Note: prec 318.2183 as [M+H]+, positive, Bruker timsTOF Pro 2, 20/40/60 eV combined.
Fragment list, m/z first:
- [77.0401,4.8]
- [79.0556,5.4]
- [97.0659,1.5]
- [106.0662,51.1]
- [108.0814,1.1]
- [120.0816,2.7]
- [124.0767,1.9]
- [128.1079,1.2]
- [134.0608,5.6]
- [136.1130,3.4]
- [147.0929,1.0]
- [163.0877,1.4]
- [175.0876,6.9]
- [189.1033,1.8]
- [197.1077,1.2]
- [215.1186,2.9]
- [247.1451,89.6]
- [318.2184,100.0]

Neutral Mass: 317.2103
Precursor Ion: C18H28N3O2+
Fragments: 247.1451 C14H19N2O2+, 175.0876 C10H11N2O+, 136.1130 C9H14N+, 134.0608 C8H8NO+, 106.0662 C7H8N+, 79.0556 C6H7+, 77.0401 C6H5+
Formula: C18H27N3O2
Groups: amide, methoxy, tertiary amine, pyridine, pyrrolidine
Smiles: CCc1ccnc(C(=O)N2CC(OC)CC2CN2CCCC2)c1
